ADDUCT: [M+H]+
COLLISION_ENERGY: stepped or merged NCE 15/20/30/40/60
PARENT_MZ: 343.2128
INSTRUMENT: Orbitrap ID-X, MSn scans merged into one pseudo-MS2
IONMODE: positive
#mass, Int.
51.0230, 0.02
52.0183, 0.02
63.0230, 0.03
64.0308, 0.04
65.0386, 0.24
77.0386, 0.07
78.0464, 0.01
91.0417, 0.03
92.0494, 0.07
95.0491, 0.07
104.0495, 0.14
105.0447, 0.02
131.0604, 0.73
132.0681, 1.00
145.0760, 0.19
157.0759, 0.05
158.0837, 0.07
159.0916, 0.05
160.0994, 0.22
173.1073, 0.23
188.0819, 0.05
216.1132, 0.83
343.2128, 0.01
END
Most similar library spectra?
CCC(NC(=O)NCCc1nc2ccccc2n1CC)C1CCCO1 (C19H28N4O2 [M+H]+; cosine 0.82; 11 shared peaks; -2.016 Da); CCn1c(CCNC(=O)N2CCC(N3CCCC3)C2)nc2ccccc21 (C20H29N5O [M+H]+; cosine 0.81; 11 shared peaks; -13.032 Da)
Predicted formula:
C19H26N4O2
Looking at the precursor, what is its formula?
C19H27N4O2+
Determine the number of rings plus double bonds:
9
Substructure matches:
urea; benzene ring; piperidine; imidazole
What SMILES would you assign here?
c1ccc2nc(CCNC(=O)N3CCC4(CCO4)CC3)n(CC)c2c1
